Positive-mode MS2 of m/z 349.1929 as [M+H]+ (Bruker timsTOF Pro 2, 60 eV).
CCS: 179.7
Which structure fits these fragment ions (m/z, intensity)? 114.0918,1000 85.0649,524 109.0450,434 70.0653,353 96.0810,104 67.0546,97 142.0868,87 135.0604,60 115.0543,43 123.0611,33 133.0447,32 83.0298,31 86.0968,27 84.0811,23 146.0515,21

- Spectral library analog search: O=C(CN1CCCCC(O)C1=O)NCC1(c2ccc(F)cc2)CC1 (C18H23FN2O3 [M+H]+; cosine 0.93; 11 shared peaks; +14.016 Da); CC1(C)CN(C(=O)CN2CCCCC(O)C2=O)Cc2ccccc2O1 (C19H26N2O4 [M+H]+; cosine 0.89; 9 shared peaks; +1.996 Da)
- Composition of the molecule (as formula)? C19H25FN2O3
- Formula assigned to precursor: C19H26FN2O3+
- Assign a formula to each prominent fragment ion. 142.0868 C7H12NO2+; 135.0604 C9H8F+; 114.0918 C6H12NO+; 109.0450 C7H6F+; 96.0810 C6H10N+; 85.0649 C5H9O+; 70.0653 C4H8N+; 67.0546 C5H7+
- Structure, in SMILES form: O=C(CN1CCCCC(O)C1=O)NCC1(Cc2ccc(F)cc2)CC1
